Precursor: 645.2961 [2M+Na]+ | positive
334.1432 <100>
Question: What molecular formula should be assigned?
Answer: C16H22FNO4
Question: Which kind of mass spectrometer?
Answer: Bruker timsTOF Pro 2
Question: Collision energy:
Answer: 40 eV
Question: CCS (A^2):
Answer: 237.0
